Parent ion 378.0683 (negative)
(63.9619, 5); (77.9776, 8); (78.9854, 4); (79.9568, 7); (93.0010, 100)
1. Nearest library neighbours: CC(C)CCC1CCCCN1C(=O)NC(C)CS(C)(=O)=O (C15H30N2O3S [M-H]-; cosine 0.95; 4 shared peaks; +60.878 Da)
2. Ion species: [M+Cl]-
3. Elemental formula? C17H17N3O3S
4. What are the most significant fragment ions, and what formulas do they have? 93.0010 C2H5O2S-, 79.9568 O3S-, 78.9854 CH3O2S-, 77.9776 CH2O2S-, 63.9619 O2S-
5. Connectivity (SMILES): CS(=O)(=O)CC(=O)NCc1ccc(-n2cnc3ccccc32)cc1
6. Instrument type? Orbitrap ID-X
7. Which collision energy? NCE 60%
